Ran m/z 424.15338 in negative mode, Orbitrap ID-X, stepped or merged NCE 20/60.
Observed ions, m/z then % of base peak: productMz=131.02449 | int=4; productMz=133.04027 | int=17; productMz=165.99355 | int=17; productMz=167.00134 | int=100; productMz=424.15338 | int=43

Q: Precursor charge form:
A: [M-H]-
Q: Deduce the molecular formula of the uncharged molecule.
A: C22H24ClN5O2
Q: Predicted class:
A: Benzimidazoles
Q: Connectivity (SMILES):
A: O=c1[nH]c2ccccc2n1CCCN1CCC(n2c(=O)[nH]c3cc(Cl)ccc32)CC1
Q: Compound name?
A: domperidone
